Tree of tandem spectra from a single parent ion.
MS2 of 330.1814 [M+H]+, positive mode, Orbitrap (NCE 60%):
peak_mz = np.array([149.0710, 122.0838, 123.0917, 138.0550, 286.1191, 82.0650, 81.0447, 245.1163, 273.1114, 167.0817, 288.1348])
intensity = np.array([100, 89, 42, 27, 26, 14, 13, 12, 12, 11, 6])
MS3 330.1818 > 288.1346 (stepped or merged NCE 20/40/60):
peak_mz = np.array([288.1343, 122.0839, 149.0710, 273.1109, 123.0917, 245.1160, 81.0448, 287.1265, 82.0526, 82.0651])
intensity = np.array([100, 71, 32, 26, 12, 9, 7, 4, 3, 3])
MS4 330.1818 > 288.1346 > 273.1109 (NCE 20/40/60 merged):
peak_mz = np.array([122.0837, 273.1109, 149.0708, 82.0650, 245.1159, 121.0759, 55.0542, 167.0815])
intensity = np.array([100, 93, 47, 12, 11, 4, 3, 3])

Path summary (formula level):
C18H24N3O3+ -(C3H6)-> C15H18N3O3+ -(CH3)-> C14H15N3O3+
{"formula": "C18H23N3O3", "smiles": "n12c(C(=O)Nc3ccc(OC)c(OC(C)C)c3)cnc1CCCC2"}
